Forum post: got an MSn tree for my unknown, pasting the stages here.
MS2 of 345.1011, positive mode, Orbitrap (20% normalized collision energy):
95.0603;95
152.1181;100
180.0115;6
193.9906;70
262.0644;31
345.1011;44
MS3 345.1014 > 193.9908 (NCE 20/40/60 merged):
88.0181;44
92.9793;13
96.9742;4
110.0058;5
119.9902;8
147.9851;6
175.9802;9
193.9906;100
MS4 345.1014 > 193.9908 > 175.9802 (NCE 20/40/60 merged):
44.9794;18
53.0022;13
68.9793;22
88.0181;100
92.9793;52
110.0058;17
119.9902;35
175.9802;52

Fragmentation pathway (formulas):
C16H17N4O3S+ -(C8H13N3)-> C8H4NO3S+ -(H2O)-> C8H2NO2S+
adduct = [M+H]+
formula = C16H16N4O3S
smiles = Cn1nccc1CN(C(=O)c1cc2scc(C(=O)O)c2[nH]1)C1CC1
